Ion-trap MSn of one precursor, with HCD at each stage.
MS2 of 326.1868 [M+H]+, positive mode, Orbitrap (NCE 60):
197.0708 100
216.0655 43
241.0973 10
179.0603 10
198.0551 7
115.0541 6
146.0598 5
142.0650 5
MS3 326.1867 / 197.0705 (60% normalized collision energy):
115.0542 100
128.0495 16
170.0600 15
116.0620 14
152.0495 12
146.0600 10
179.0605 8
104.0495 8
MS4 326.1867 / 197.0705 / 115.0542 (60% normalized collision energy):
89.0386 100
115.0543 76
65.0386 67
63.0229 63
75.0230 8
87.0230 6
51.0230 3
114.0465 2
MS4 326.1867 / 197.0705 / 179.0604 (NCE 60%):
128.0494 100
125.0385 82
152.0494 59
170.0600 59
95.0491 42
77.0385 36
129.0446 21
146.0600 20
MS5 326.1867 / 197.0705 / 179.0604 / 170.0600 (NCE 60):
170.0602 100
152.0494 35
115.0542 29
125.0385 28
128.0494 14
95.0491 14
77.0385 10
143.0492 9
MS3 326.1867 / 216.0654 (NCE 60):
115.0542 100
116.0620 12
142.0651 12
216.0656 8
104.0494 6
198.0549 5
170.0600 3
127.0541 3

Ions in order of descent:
C19H24N3O2+, minus C7H15NO gives C12H9N2O+, minus H2O gives C12H7N2+
Formula: C19H23N3O2
Smiles: CCN(CCNC(=O)c1ccc(-c2ccccc2)[nH]c1=O)C1CC1
